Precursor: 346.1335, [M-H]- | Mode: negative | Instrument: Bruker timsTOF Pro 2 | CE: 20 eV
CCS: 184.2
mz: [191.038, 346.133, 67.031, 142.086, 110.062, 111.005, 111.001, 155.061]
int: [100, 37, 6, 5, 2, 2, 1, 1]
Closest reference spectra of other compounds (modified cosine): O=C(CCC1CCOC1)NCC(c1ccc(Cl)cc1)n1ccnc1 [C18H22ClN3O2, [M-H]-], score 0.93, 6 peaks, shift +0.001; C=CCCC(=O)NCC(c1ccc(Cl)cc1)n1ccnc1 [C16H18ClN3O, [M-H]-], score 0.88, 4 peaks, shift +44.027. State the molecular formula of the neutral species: C18H22ClN3O2. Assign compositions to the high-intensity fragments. 191.038 C10H8ClN2-, 142.086 C7H12NO2-, 67.031 C3H3N2-. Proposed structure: COC1(C(=O)NCC(c2ccc(Cl)cc2)n2ccnc2)CCCC1.
